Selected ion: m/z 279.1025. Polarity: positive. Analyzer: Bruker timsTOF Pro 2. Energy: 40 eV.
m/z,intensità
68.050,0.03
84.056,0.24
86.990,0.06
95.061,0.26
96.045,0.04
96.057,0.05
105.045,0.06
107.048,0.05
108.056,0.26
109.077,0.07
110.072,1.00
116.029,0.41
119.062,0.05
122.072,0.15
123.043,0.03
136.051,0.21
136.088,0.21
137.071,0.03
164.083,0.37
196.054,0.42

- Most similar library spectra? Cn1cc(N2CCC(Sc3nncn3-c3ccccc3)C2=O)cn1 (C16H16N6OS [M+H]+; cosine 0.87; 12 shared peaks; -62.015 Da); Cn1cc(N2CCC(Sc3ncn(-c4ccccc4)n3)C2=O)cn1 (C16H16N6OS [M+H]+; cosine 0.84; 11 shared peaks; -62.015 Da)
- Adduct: [M+H]+
- MONOISOTOPIC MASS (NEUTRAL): 278.0950
- Based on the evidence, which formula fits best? C11H14N6OS
- Which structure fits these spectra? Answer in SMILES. Cn1cc(N2CCC(Sc3ncnn3C)C2=O)cn1
- Exam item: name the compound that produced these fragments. 3-[(1-methyl-1H-1,2,4-triazol-5-yl)sulfanyl]-1-(1-methyl-1H-pyrazol-4-yl)pyrrolidin-2-one
